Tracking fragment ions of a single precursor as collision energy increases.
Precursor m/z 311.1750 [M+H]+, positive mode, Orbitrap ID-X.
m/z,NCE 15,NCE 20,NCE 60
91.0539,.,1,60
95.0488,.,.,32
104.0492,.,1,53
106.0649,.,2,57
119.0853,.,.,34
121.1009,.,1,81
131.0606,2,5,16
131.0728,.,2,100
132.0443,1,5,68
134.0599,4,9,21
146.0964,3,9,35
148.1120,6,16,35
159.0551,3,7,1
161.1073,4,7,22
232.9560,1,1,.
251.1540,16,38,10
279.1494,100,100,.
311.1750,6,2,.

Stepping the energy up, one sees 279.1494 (C18H19N2O+) lose its lead to 131.0728 (C9H9N+).
Fragments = 279.1494 C18H19N2O+, 251.1540 C17H19N2+, 161.1073 C10H13N2+, 148.1120 C10H14N+, 146.0964 C10H12N+, 134.0599 C8H8NO+, 132.0443 C8H6NO+, 131.0728 C9H9N+
Formula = C19H22N2O2
Smiles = COC(C(=O)NN=Cc1ccc(C)c(C)c1C)c1ccccc1
Name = 2-methoxy-2-phenyl-N'-(2,3,4-trimethylbenzylidene)acetohydrazide
